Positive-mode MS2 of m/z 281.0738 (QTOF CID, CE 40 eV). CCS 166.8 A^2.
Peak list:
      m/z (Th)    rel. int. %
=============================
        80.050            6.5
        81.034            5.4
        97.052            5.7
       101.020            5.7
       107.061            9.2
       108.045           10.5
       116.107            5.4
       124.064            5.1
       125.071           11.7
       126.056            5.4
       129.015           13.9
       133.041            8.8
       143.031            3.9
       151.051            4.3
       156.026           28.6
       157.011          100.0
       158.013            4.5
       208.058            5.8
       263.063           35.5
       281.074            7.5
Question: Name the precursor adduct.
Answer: [M+H]+
Question: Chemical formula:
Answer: C13H10F2N2O3
Question: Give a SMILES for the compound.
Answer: Cc1cc(NC(=O)c2cc(F)c(O)c(F)c2)c[nH]c1=O
